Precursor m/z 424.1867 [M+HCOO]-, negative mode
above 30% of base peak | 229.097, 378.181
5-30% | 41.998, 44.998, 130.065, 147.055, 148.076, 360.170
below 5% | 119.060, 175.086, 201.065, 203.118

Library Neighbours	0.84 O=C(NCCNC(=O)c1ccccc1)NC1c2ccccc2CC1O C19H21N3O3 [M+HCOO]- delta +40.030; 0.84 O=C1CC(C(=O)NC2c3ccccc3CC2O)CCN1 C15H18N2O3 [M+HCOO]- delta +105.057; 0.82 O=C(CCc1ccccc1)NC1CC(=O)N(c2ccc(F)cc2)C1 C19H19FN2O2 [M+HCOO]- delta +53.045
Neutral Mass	379.1896
Candidate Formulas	C16H26N7O2P (-0.2 ppm), C19H29ClF3NO (-1.3 ppm), C22H25N3O3 (-2.9 ppm); 30 CHNOPSFCl formulas within 5 ppm
Formula	C22H25N3O3
Fragments	378.181 C22H24N3O3-, 360.170 C22H22N3O2-, 229.097 C13H13N2O2-
Smiles	c1ccc2c(c1)C(NC(=O)NCc1cccc(NC(=O)C3CCC3)c1)C(O)C2
Instrument	Orbitrap ID-X
Collision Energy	merged NCE 15/20/60
